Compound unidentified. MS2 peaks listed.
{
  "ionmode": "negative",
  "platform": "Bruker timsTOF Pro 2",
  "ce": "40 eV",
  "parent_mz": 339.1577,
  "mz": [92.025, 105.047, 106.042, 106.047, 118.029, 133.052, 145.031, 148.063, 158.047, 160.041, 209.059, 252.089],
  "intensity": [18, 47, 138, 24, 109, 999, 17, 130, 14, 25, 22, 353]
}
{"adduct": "[M-H]-", "formula": "C17H20N6O2", "smiles": "c1ccc(CNc2ccc3nc(C)nn3n2)cc1OCC(=O)N(C)C"}
